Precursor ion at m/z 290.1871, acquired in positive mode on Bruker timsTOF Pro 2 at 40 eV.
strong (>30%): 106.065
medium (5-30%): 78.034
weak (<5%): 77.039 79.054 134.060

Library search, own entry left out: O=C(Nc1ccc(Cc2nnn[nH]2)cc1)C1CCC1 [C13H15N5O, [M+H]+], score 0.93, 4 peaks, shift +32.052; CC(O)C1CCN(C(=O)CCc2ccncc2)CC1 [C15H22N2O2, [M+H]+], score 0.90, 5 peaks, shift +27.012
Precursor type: [M+H]+
Neutral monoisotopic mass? 289.1790
Candidate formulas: C16H23N3O2 (+2.8 ppm), C14H28NO3P (-3.0 ppm), C13H27N3O2S (-8.9 ppm); 10 CHNOPSFCl formulas within 10 ppm
What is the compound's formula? C16H23N3O2
Major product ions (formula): 134.060 C8H8NO+, 106.065 C7H8N+, 78.034 C5H4N+
What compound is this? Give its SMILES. CCc1cccnc1C(=O)N1CCCC(CC(N)=O)CC1
